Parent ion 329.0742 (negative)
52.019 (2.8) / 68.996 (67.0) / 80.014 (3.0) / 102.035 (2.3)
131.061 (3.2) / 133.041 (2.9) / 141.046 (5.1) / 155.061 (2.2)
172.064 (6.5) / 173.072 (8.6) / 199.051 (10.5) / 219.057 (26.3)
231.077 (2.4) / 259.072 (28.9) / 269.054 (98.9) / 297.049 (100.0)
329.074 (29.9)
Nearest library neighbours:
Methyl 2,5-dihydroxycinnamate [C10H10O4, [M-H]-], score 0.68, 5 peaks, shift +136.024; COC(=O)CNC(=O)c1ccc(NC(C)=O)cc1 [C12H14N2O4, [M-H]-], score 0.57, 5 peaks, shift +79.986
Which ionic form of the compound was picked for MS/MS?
[M-H]-
Neutral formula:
C14H13F3N2O4
Assign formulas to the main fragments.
297.049 C13H8F3N2O3-; 269.054 C12H8F3N2O2-; 259.072 C13H11N2O4-; 199.051 C11H7N2O2-; 173.072 C10H9N2O-; 172.064 C10H8N2O-; 141.046 C9H5N2-; 68.996 CF3-
Annotated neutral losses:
CH4O (methanol) to 297.049
Structure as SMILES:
c1cccc(-n2[nH]c(C)c(C(O)(C(=O)OC)C(F)(F)F)c2=O)c1
Instrument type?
Orbitrap ID-X, MSn scans merged into one pseudo-MS2
Which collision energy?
merged NCE 20/30/40/60
